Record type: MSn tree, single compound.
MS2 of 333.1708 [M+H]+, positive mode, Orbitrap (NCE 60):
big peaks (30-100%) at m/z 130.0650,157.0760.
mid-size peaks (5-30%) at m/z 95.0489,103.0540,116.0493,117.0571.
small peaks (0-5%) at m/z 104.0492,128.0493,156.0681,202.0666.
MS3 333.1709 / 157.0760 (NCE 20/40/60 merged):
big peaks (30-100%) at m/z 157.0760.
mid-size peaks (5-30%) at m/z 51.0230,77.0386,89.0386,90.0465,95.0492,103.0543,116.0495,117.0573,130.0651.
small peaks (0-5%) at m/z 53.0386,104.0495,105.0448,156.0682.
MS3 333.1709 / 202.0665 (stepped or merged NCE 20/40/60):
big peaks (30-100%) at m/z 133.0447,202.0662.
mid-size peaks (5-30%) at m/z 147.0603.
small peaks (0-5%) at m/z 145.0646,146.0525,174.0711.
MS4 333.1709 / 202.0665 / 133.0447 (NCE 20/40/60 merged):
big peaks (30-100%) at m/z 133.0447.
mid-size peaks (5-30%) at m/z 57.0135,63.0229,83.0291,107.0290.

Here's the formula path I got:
C20H21N4O+, minus C10H12N2O gives C10H9N2+
Candidate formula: C20H20N4O
Translate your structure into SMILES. O=C1CCCc2cc(NCc3ccn(-c4ccccc4)n3)ccc2N1
